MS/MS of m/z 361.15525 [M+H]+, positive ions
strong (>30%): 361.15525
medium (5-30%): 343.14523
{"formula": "C19H21FN2O4", "fragments": "343.14523 C19H20FN2O3+", "smiles": "CC1CCc2c(N3CCC(O)CC3)c(F)cc3c(=O)c(C(=O)O)cn1c23", "name": "nadifloxacin", "instrument": "Orbitrap ID-X", "collision_energy": "20% (normalized)"}
